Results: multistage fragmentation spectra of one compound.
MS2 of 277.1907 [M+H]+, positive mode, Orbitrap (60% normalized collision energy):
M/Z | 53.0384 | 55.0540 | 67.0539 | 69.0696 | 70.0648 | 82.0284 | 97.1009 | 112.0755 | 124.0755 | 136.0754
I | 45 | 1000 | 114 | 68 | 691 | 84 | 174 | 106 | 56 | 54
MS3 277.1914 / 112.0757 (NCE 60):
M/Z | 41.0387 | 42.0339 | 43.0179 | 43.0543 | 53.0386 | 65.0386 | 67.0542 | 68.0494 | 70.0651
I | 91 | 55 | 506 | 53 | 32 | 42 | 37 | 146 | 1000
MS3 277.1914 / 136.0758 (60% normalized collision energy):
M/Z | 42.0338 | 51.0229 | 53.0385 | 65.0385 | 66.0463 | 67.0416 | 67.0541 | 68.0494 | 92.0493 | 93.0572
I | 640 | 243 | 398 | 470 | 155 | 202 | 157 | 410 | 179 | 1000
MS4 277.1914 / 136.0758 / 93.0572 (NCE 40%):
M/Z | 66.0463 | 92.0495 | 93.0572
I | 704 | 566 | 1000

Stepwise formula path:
C16H25N2O2+, minus C10H15NO gives C6H10NO+
C16H25N2O2+, minus C8H15NO gives C8H10NO+, minus C2H3O gives C6H7N+
Assigned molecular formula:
C16H24N2O2
In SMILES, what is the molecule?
Cc1cc(C2CCCN2C(=O)C2CCCCCC2)on1
